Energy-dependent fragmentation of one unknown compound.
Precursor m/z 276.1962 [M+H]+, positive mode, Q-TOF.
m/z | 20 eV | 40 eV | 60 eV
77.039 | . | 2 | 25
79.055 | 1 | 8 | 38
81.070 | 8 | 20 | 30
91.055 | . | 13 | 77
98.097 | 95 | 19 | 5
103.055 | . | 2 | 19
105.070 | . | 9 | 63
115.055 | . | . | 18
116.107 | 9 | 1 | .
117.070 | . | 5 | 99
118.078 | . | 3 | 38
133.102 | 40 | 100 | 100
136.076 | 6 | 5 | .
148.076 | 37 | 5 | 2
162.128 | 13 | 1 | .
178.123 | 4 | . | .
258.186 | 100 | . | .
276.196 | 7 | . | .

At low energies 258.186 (C17H24NO+) dominates the spectrum; 133.102 (C10H13+) does so at high energies.
FRAGMENTS: 258.186 C17H24NO+, 162.128 C11H16N+, 148.076 C9H10NO+, 133.102 C10H13+, 118.078 C9H10+, 117.070 C9H9+, 115.055 C9H7+, 105.070 C8H9+
FORMULA: C17H25NO2
NAME: N-{[(1S,2R)-2-hydroxycyclopentyl]methyl}-2-[3-(propan-2-yl)phenyl]acetamide
SMILES: CC(C)c1cccc(CC(=O)NCC2CCCC2O)c1
